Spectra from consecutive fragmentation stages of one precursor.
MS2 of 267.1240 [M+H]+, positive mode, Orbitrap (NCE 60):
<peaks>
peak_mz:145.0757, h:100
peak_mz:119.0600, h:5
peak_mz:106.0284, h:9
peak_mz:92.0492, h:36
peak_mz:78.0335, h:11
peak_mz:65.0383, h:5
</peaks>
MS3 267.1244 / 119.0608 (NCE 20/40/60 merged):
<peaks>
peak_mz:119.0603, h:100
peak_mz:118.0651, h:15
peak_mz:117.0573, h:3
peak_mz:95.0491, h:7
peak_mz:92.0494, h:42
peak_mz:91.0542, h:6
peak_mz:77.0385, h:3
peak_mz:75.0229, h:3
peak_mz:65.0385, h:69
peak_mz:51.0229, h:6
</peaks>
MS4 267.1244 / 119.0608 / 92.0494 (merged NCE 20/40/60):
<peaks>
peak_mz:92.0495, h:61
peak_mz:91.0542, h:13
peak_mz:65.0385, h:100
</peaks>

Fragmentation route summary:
C15H15N4O+, minus C8H8N2O gives C7H7N2+, minus CHN gives C6H6N+
What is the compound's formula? C15H14N4O. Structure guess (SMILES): C(=O)(NC(C)c1nc2ccccc2[nH]1)c1cccnc1.
